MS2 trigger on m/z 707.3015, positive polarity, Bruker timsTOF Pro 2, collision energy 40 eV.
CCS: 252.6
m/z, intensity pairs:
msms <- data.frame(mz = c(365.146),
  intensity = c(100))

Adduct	[2M+Na]+
Formula	C17H21F3N2O2
